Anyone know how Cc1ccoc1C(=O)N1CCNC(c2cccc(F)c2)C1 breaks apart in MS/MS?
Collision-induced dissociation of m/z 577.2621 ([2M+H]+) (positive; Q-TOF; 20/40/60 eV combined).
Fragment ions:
mz,intensity,formula
109.026,35,C6H5O2+
152.071,100,C8H10NO2+
164.086,6,C10H11FN+
272.108,10,C16H15FNO2+
Ion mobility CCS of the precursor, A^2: 239.1
